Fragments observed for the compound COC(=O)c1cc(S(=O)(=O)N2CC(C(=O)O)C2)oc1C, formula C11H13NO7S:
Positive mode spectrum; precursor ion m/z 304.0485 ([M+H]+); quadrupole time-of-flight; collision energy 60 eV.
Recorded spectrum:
> 77.039[51]
> 83.049[100] <C5H7O+>
> 85.029[99] <C4H5O2+>
> 91.054[26]
> 109.029[34] <C6H5O2+>
> 111.045[26] <C6H7O2+>
> 113.024[51]
> 123.008[58] <C6H3O3+>
